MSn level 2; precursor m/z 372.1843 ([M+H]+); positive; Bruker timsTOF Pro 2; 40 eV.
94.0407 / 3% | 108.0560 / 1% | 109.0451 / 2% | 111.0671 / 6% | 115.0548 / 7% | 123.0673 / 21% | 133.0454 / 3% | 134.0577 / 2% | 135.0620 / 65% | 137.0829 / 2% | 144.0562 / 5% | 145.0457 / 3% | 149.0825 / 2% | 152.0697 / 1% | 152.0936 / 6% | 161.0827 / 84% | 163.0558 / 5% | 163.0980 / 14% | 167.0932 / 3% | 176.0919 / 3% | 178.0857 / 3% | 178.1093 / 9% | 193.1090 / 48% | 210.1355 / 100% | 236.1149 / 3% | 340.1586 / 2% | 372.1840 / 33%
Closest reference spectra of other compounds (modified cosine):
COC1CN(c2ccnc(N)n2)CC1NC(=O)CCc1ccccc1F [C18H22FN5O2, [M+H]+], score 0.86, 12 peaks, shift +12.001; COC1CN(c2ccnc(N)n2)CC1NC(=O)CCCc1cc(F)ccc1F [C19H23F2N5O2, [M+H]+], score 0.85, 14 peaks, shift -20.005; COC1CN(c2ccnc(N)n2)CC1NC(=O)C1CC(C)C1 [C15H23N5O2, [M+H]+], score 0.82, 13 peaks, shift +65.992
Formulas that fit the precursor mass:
C14H25F4N5S (+0.9 ppm), C19H22FN5O2 (+3.4 ppm), C17H30N3O2PS (-7.0 ppm), C18H30ClN3OS (-7.5 ppm), C14H31ClN3O4P (+8.0 ppm); 54 CHNOPSFCl formulas within 10 ppm
MolecularFormula:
C19H22FN5O2
Fragment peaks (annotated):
163.0980 C8H11N4+; 161.0827 C8H9N4+; 135.0620 C9H8F+
What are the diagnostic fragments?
109.0451 = fluorobenzyl
Proposed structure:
COC1CN(c2ccnc(N)n2)CC1NC(=O)CC=Cc1ccccc1F
Can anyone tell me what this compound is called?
rac-N-[(3R,4S)-1-(2-aminopyrimidin-4-yl)-4-methoxypyrrolidin-3-yl]-4-(2-fluorophenyl)but-3-enamide
